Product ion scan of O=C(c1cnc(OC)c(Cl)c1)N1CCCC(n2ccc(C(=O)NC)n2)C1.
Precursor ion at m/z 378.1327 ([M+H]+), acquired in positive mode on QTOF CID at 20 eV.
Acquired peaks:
strong (>30%): 378.133 [C17H21ClN5O3+] 253.075 [C12H14ClN2O2+] 170.001 [C7H5ClNO2+]
medium (5-30%): 191.130 [C10H15N4+]
weak (<5%): 126.067 [C5H8N3O+] 84.082 [C5H10N+]
